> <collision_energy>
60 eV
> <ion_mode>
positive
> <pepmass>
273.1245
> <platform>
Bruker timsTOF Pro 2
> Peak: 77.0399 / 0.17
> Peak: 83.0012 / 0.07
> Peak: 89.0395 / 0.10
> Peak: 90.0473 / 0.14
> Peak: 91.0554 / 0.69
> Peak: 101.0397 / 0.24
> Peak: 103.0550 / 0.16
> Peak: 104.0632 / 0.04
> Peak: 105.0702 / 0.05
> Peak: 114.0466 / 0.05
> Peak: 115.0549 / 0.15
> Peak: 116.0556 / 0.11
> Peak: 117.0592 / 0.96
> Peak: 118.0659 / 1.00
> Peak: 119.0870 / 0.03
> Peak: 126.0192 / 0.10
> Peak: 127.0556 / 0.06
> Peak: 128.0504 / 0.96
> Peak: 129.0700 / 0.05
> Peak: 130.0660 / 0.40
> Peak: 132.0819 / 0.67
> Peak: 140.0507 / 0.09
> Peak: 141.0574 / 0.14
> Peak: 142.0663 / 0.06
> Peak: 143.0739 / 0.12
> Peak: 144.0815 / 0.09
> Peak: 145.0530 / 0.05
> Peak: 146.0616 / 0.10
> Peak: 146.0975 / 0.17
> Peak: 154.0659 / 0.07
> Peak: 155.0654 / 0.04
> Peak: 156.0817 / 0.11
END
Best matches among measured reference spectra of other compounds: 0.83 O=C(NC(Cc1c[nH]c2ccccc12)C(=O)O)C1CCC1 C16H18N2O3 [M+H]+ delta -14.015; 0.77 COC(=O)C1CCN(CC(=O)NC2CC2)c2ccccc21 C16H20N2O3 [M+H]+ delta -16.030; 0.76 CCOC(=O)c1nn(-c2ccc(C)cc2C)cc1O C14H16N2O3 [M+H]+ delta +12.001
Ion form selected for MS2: [M+H]+
Q: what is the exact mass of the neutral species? 272.1161
Formulas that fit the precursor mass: C9H22Cl2N4O (+0.6 ppm), C15H16N2O3 (+4.2 ppm), C15H16F4 (-5.8 ppm), C9H17N6O2P (+7.9 ppm); 27 CHNOPSFCl formulas within 10 ppm
Elemental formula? C15H16N2O3
Main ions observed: 128.0504 C9H6N+; 118.0659 C8H8N+; 117.0592 C8H7N+
Identify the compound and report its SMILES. CCc1cccc2c1N(C(=O)c1cc(OC)no1)CC2
